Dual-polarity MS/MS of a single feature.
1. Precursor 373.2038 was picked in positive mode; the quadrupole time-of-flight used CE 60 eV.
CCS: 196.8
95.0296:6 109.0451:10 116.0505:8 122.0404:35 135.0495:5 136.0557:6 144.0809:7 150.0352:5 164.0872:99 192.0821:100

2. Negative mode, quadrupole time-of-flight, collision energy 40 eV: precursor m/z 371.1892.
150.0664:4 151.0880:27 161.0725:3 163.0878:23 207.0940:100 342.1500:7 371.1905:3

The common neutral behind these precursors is 372.1965 from 373.2038 as [M+H]+, 372.1965 from 371.1892 as [M-H]-.
Question: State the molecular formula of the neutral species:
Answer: C20H25FN4O2
Question: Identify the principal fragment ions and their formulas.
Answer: from the [M-H]- precursor, 342.1500 C18H19FN4O2-; 207.0940 C11H12FN2O-; 163.0878 C9H11N2O-; 151.0880 C8H11N2O-; 150.0664 C7H8N3O-
Question: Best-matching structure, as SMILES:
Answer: CCc1n[nH]c(=O)c(CNC(=O)c2ccc(N3CCCC3)c(F)c2)c1CC
